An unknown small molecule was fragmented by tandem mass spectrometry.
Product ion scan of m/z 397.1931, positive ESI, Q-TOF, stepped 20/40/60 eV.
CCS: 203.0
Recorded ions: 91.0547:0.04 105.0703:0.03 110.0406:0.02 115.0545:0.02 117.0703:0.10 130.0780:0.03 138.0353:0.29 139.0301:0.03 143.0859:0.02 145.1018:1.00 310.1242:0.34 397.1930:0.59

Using [M+H]+, the arithmetic 397.1931 - 1.0073 gives 396.1858 Da for M.
90 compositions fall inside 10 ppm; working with C23H25FN2O3 (+2.3 ppm; RDBE 12).
Fragment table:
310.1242 C19H17FNO2+, loss of morpholine (C4H9NO)
138.0353 C7H5FNO+, loss of C16H21NO2
130.0780 C10H10+, loss of C13H16FN2O3
117.0703 C9H9+, loss of C14H17FN2O3
91.0547 C7H7+, loss of C16H19FN2O3; benzyl/tropylium
Answer: N-[3-fluoro-4-(morpholine-4-carbonyl)phenyl]-1-methyl-1,2,3,4-tetrahydronaphthalene-1-carboxamide; C23H25FN2O3; CC1(C(=O)Nc2ccc(C(=O)N3CCOCC3)c(F)c2)CCCc2ccccc21
